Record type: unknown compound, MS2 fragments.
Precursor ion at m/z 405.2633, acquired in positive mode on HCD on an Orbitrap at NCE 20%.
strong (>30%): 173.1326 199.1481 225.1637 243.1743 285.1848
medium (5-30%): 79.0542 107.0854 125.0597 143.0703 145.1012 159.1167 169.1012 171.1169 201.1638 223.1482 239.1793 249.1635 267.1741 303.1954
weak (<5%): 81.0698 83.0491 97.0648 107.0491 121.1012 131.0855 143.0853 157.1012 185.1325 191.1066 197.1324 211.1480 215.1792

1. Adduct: [M+H]+
2. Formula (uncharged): C24H36O5
3. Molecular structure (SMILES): C1(C)C=CC2=CC(C)CC(OC(=O)C(C)CC)C2C1CCC1CC(O)CC(=O)O1
4. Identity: lovastatin
5. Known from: Aspergillus terreus, Monascus ruber, Monascus purpureus, Monascus pilosus and 1 more
